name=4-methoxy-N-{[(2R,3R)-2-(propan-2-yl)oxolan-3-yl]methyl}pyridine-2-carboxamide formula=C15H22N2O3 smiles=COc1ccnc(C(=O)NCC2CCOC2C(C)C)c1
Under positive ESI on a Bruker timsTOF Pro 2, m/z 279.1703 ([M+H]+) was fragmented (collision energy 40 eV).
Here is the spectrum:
| m/z | Abundance | ion |
| ----- | ----- | ----- |
| 108.0448 | 999 | C6H6NO+ |
| 136.0399 | 243 | C7H6NO2+ |
| 165.0663 | 95 | C8H9N2O2+ |
| 126.0556 | 65 | C6H8NO2+ |
| 109.1018 | 50 | C8H13+ |
| 153.0662 | 44 | C7H9N2O2+ |
| 81.0702 | 39 | C6H9+ |
| 93.0213 | 38 | C5H3NO+ |
| 135.0554 | 35 | C7H7N2O+ |
| 83.0858 | 32 | C6H11+ |
CCS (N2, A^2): 166.3
